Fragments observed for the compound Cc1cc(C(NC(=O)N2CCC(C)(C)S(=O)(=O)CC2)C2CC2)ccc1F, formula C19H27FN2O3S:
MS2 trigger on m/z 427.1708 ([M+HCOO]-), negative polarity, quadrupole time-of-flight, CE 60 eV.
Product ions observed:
above 30% of base peak: 63.962; 90.985
5-30%: 166.067; 176.076
below 5%: 202.069
